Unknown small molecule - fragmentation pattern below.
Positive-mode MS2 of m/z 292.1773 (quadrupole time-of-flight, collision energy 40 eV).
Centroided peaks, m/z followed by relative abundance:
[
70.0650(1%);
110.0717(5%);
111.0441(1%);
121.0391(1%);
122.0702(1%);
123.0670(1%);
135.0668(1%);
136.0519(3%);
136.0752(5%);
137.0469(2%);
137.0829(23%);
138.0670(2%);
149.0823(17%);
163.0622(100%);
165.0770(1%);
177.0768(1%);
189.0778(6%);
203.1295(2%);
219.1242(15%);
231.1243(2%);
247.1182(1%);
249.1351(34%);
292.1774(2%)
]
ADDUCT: [M+H]+
FORMULA: C14H21N5O2
RDBE: 7
NAME: 5-methyl-N-[2-(piperazin-1-yl)pyrimidin-5-yl]oxolane-3-carboxamide
SMILES: CC1CC(C(=O)Nc2cnc(N3CCNCC3)nc2)CO1
